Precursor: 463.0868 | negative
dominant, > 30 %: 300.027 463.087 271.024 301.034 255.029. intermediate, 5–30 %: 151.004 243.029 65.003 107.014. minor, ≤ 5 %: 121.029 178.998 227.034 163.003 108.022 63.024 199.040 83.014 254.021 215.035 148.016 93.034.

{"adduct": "[M-H]-", "candidate_formulas": "C12H25ClF3N2O9P (+0.5 ppm), C10H19ClF6N8O2S (-0.8 ppm), C21H20O12 (-3.0 ppm), C20H27Cl2O6P (+4.0 ppm); 201 CHNOPSFCl formulas within 5 ppm", "formula": "C21H20O12", "fragments": "301.034 C15H9O7-, 300.027 C15H8O7-, 271.024 C14H7O6-, 255.029 C14H7O5-, 163.003 C8H3O4-, 151.004 C7H3O4-, 107.014 C6H3O2-, 65.003 C4HO-", "neutral_losses": "C6H10O5 (an anhydrohexose) to 301.034", "class": "Phenylpropanoids and polyketides > Flavonoids > Flavonoid glycosides", "smiles": "O=c1c(OC2OC(CO)C(O)C(O)C2O)c(-c2ccc(O)c(O)c2)oc2cc(O)cc(O)c12", "instrument": "Orbitrap ID-X, MSn scans merged into one pseudo-MS2", "collision_energy": "merged NCE 20/30/40/60"}
